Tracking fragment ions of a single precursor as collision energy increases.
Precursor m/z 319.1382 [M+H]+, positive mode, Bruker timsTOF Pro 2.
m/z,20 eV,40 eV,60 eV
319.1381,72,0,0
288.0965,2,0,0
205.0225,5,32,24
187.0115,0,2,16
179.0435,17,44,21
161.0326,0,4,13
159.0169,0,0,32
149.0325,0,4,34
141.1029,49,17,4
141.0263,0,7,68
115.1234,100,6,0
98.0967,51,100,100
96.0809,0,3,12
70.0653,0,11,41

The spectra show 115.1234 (C6H15N2+) as the strongest signal at low energy, with 98.0967 (C6H12N+) taking its place at high energy.
Fragments	205.0225 C7H4F3N2O2+, 187.0115 C7H2F3N2O+, 179.0435 C6H6F3N2O+, 161.0326 C6H4F3N2+, 159.0169 C6H2F3N2+, 149.0325 C5H4F3N2+, 141.1029 C7H13N2O+, 141.0263 C6H3F2N2+
Formula	C13H17F3N4O2
Smiles	CN1CCCC(NC(=O)Nc2cc(C(F)(F)F)c[nH]c2=O)C1
